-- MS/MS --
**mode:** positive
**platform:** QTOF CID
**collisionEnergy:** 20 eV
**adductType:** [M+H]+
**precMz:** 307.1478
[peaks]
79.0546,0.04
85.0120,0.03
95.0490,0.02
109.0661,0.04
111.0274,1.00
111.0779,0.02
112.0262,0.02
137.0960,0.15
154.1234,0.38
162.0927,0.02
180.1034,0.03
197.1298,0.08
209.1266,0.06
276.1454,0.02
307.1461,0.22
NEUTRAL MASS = 306.1402
PRECURSOR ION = C16H23N2O2S+
FORMULA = C16H22N2O2S
SMILES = Cc1ccc(CNC(=O)NC2C3CCOC3C23CCC3)s1
